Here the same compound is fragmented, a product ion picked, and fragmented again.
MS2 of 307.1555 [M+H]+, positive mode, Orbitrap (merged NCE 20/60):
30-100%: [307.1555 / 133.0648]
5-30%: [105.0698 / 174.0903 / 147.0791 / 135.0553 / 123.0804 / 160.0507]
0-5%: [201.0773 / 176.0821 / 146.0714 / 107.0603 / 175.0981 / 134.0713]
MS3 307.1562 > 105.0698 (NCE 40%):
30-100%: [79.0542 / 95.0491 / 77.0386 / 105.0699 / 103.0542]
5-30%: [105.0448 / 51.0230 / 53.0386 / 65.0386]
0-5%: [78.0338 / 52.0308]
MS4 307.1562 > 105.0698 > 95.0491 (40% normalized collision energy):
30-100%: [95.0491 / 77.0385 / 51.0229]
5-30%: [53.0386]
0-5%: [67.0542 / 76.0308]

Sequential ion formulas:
C18H19N4O+ -(C10H10N4O)-> C8H9+
Q: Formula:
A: C18H18N4O
Q: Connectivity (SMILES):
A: Cc1ccc(C)c(C(=O)Nc2ccc(-n3ccnc3C)nc2)c1
